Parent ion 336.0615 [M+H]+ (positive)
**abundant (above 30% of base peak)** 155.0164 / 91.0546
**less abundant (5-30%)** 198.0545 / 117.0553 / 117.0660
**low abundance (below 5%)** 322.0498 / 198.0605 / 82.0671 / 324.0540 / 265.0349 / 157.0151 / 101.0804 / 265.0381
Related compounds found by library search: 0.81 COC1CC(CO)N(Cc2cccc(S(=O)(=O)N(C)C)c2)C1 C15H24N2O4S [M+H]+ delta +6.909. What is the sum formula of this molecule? C12H12F3N3O3S. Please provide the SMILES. Cc1ccc(S(=O)(=O)NC(C)c2nc(C(F)(F)F)no2)cc1. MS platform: Bruker timsTOF Pro 2. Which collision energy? 20 eV. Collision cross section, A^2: 166.7.
